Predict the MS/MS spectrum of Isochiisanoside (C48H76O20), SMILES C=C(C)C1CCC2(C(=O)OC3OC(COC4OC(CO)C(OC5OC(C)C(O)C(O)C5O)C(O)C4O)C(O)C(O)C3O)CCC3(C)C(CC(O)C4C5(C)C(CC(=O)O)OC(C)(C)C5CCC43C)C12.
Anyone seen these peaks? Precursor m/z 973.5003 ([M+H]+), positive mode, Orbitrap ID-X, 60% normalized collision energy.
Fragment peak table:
dominant [> 30 %] at m/z 81.069 [C6H9+], 85.028 [C4H5O2+], 93.070, 95.085, 105.069, 107.085, 109.101, 119.085, 121.101, 133.101, 135.117, 145.101, 147.116, 185.133, 187.148, 189.164.
